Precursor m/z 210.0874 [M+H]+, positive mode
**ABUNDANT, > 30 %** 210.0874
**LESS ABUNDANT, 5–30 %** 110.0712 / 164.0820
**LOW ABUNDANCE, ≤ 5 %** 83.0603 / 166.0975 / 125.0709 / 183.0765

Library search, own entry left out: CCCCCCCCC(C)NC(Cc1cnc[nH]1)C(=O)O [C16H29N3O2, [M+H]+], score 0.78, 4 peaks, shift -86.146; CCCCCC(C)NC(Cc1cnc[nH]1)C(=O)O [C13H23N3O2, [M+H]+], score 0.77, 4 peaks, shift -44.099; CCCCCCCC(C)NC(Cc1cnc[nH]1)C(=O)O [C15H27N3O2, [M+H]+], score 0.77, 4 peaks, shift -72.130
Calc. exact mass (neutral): 209.0800
Chemical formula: C9H11N3O3
Can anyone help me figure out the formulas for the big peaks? 164.0820 C8H10N3O+; 110.0712 C5H8N3+
Anyone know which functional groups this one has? carboxylic acid; lactam; pyrazole
Best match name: 1-(1-methyl-1H-pyrazol-4-yl)-5-oxopyrrolidine-3-carboxylic acid
2D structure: Cn1cc(N2CC(C(=O)O)CC2=O)cn1
Which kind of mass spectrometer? Orbitrap ID-X
Energy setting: 20% (normalized)
